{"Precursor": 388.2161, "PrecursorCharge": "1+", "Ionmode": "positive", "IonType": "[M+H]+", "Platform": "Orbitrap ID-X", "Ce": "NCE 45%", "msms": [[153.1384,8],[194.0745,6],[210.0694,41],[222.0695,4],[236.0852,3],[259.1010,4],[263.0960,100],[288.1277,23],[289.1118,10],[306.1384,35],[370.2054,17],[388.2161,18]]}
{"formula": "C20H29N5OS", "precursor_ion": "C20H30N5OS+", "name": "2-(4-CYCLOHEXYLPIPERAZINE-1-CARBONYL)-N,N,5-TRIMETHYLTHIENO[3,4-D]PYRIMIDIN-4-AMINE", "smiles": "Cc1scc2nc(C(=O)N3CCN(C4CCCCC4)CC3)nc(N(C)C)c12"}
